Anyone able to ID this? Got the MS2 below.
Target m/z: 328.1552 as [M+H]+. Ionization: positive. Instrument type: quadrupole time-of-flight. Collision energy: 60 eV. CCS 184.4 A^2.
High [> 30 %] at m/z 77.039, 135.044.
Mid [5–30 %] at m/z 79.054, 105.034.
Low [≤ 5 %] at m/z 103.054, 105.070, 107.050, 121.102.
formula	C19H21NO4
smiles	Cc1ccc(OC(C)C(=O)NCc2ccc3c(c2)OCO3)cc1C
name	N-[(1,3-dioxaindan-5-yl)methyl]-2-(3,4-dimethylphenoxy)propanamide
